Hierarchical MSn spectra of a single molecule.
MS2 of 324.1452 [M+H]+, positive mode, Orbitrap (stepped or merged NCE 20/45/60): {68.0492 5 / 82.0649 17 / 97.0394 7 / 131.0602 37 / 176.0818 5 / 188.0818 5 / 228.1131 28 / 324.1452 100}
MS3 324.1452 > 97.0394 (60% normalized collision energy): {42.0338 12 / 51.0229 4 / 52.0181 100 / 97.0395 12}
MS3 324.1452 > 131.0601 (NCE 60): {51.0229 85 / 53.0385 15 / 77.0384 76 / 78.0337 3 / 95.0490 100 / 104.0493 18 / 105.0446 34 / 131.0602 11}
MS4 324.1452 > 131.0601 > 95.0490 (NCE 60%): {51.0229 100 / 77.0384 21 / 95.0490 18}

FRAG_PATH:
C17H18N5O2+ -(C13H13N3O)-> C4H5N2O+
C17H18N5O2+ -(C9H11N3O2)-> C8H7N2+
{"formula": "C17H17N5O2", "smiles": "O=C(Cn1cnc2ccccc21)N1CCC(Oc2cnccn2)C1"}
